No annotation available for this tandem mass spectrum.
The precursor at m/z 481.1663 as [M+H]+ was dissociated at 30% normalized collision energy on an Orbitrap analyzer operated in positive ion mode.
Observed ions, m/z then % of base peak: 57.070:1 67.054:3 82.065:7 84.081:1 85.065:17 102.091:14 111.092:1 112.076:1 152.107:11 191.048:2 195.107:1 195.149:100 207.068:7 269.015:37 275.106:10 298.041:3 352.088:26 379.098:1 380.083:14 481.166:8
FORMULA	C22H29ClN4O4S
NAME	1-{[1-(4-CHLOROPHENYL)-3,5-DIMETHYL-1H-PYRAZOL-4-YL]SULFONYL}-N-[(OXOLAN-2-YL)METHYL]PIPERIDINE-4-CARBOXAMIDE
SMILES	Cc1nn(-c2ccc(Cl)cc2)c(C)c1S(=O)(=O)N1CCC(C(=O)NCC2CCCO2)CC1
